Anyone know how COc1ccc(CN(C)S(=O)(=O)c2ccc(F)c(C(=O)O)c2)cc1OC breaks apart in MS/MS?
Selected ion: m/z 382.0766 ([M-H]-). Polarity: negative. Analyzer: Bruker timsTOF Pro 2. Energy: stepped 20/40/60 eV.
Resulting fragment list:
intense (above 30% of base peak): 158.992 [C6H4FO2S-]; 338.087 [C16H17FNO4S-]
moderate (5-30%): 95.030 [C6H4F-]; 154.010; 164.072 [C9H10NO2-]; 188.019 [C7H7FNO2S-]; 202.034 [C8H9FNO2S-]; 244.063; 318.083
faint (below 5%): 64.970 [HO2S-]; 94.022 [C6H3F-]; 111.024; 118.064 [C8H8N-]; 149.048; 198.023 [C8H8NO3S-]; 254.120
